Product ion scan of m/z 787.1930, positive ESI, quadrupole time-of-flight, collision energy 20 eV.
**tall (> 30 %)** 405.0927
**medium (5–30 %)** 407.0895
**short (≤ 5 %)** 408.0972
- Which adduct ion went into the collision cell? [2M+Na]+
- Which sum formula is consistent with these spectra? C17H22N2O4S2
